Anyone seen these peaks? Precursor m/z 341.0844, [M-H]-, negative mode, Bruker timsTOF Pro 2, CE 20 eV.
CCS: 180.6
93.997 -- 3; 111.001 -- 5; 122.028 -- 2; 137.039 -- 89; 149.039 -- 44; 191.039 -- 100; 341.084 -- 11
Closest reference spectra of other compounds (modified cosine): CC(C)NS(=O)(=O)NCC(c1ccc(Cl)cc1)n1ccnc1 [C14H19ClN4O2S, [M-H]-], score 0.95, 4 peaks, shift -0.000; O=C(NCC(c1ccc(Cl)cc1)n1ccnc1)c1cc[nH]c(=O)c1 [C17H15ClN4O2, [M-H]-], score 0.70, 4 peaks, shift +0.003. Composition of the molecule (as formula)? C14H19ClN4O2S. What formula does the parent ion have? C14H18ClN4O2S-. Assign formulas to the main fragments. 191.039 C10H8ClN2-, 149.039 C4H9N2O2S-, 111.001 C6H4Cl-. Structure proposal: c1cc(Cl)ccc1C(CNS(=O)(=O)NCCC)n1ccnc1.
